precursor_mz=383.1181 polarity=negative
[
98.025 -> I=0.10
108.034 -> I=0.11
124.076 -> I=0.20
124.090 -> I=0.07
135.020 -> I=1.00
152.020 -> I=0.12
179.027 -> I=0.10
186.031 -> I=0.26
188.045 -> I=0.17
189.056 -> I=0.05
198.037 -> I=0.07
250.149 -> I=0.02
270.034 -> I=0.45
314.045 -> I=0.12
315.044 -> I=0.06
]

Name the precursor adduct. [M-H]-. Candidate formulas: C19H20N4O3S (-0.6 ppm), C13H19F3N4O6 (-0.8 ppm), C12H14F6N8 (+2.1 ppm), C14H17F5N4O3 (+8.6 ppm), C14H23F6O3P (-9.2 ppm); 136 CHNOPSFCl formulas within 10 ppm. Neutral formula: C19H20N4O3S. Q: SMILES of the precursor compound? O=C(CCc1nnc(-c2ccsc2)o1)Nc1ccc(OC2CCCC2)nc1. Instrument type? Bruker timsTOF Pro 2. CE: 40 eV. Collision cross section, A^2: 212.3.
